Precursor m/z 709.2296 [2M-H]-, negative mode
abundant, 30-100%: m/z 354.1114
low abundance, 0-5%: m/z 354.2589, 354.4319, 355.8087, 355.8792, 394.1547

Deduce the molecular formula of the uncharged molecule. C17H22ClNO5
For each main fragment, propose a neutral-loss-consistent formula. 354.1114 C17H21ClNO5-
Which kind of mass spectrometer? Bruker timsTOF Pro 2
Energy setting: 20 eV
Collision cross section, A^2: 250.3
